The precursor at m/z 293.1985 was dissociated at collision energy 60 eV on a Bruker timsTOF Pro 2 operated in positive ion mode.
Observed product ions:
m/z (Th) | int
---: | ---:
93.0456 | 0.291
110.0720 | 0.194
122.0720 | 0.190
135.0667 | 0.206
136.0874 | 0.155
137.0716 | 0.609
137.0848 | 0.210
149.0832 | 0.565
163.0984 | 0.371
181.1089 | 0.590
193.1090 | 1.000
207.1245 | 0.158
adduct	[M+H]+
neutral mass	292.1899
precursor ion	C15H25N4O2+
fragments	193.1090 C9H13N4O+; 181.1089 C8H13N4O+; 163.0984 C8H11N4+; 149.0832 C7H9N4+; 135.0667 C6H7N4+
formula	C15H24N4O2
rdbe	6
groups	alcohol, aniline nitrogen, piperidine, morpholine, pyrimidine
smiles	CC1C(CO)CCCN1c1cc(N2CCOCC2)ncn1
